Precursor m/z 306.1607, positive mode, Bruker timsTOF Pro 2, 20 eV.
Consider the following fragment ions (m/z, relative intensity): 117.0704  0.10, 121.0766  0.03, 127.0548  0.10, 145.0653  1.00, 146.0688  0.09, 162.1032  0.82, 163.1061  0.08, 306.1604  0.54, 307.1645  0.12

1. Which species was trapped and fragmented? [M+H]+
2. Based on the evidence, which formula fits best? C19H19N3O
3. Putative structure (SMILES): N#CCCN(Cc1ccccn1)C(=O)C1CC1c1ccccc1
4. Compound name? N-(2-cyanoethyl)-2-phenyl-N-[(pyridin-2-yl)methyl]cyclopropane-1-carboxamide
